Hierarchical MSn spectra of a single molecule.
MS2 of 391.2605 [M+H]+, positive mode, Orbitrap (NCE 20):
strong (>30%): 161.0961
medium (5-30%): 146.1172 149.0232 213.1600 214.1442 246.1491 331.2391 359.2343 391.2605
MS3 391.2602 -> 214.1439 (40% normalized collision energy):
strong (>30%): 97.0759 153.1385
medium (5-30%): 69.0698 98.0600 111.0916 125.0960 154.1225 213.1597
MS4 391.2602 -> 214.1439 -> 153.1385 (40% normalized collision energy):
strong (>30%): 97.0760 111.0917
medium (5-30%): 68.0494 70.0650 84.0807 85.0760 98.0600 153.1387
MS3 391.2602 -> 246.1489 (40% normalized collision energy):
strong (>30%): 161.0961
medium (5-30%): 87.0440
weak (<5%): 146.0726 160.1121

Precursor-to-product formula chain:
C22H35N2O4+ -(C11H15NO)-> C11H20NO3+
C22H35N2O4+ -(C7H15NO2)-> C15H20NO2+
Formula:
C22H34N2O4
What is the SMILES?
COC(=O)C(CC(C)C)NC(=O)CCCNC(=O)c1ccc(C(C)(C)C)cc1
